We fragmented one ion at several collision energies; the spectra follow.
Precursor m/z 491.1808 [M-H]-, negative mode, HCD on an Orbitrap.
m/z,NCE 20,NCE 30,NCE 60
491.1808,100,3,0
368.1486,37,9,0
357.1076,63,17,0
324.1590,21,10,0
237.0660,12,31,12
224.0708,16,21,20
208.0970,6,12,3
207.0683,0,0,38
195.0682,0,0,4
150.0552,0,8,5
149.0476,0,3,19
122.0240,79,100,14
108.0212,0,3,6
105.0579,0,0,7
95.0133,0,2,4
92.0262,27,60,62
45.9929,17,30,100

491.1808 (C27H27N2O7-) dominates at low energy and 45.9929 (NO2-) at high energy.
1. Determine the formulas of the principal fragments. 368.1486 C21H22NO5-; 357.1076 C18H17N2O6-; 324.1590 C20H22NO3-; 237.0660 C14H9N2O2-; 208.0970 C11H14NO3-; 207.0683 C14H9NO-; 149.0476 C8H7NO2-; 122.0240 C6H4NO2-
2. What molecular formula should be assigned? C27H28N2O7
3. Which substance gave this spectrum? cilnidipine
4. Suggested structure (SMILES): COCCOC(=O)C1=C(C)NC(C)=C(C(=O)OCC=Cc2ccccc2)C1c1cccc([N+](=O)[O-])c1
